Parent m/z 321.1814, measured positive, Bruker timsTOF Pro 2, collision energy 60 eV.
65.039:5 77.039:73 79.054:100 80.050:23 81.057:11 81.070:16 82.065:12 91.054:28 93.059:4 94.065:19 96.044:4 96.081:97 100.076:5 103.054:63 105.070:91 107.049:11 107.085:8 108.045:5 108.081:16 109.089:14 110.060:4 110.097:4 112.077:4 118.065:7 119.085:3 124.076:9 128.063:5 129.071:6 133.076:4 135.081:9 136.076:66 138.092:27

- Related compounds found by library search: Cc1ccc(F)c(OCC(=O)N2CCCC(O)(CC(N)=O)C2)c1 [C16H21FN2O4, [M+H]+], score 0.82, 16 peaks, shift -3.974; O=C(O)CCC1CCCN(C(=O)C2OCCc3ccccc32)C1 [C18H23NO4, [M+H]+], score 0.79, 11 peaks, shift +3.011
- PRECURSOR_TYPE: [M+H]+
- Exact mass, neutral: 320.1736
- Candidate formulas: C17H24N2O4 (+1.6 ppm), C12H25ClN6O2 (+4.3 ppm), C16H27F2O2P (+7.7 ppm); 27 CHNOPSFCl formulas within 10 ppm
- Proposed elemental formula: C17H24N2O4
- Give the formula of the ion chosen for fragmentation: C17H25N2O4+
- Product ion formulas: 105.070 C8H9+; 96.081 C6H10N+; 79.054 C6H7+
- Diagnostic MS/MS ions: 91.054 = benzyl/tropylium; 77.039 = phenyl
- Can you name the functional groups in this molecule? amide, alcohol, benzene ring, piperidine
- Which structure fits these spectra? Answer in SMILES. CCc1ccc(OCC(=O)N2CCCC(O)(CC(N)=O)C2)cc1
